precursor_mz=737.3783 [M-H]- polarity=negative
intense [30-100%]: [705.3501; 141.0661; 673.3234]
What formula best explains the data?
C40H50N8O6
Can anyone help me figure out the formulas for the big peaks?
705.3501 C39H45N8O5-, 673.3234 C38H41N8O4-
Which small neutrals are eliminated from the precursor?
CH4O (methanol) to 705.3501
Structure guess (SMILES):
COC(=O)NC(C(=O)N1CCCC1c1ncc(-c2ccc(-c3ccc(-c4cnc(C5CCCN5C(=O)C(NC(=O)OC)C(C)C)[nH]4)cc3)cc2)[nH]1)C(C)C
Assigned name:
Daclatasvir
Instrument:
Orbitrap ID-X
Collision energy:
NCE 20%
